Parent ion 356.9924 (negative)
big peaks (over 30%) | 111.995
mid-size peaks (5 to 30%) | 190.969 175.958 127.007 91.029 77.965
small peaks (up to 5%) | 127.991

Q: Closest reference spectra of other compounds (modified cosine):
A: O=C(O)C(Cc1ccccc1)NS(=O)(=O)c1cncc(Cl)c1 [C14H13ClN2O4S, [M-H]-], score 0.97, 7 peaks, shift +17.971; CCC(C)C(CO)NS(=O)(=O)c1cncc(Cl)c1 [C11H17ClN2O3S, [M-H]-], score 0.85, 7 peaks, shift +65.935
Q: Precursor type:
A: [M-H]-
Q: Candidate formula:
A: C11H10ClF3N2O4S
Q: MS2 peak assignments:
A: 190.969 C5H4ClN2O2S-; 111.995 C5H3ClN-; 77.965 NO2S-
Q: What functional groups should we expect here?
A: carboxylic acid, sulfonamide, pyridine, pyrrolidine, trifluoromethyl, aryl chloride
Q: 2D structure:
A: O=C(O)C1CN(S(=O)(=O)c2cncc(Cl)c2)CC1C(F)(F)F
Q: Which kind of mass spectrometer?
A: Bruker timsTOF Pro 2
Q: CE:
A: 60 eV
Q: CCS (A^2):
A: 172.8
